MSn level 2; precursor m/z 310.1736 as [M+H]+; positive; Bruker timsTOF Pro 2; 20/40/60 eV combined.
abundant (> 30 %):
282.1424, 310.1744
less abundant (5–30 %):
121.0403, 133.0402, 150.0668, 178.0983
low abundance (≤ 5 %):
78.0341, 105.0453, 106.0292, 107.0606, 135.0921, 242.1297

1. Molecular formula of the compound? C16H21F2N3O
2. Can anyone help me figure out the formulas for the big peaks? 282.1424 C14H18F2N3O+, 178.0983 C9H12N3O+, 150.0668 C7H8N3O+, 133.0402 C7H5N2O+, 121.0403 C6H5N2O+
3. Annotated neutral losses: C2H4 (ethylene) to 282.1424
4. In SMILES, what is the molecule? C(F)(F)C1(NC(=O)c2ccc(N3CCC3)nc2)CCCCC1
5. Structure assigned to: 6-(azetidin-1-yl)-N-[1-(difluoromethyl)cyclohexyl]pyridine-3-carboxamide
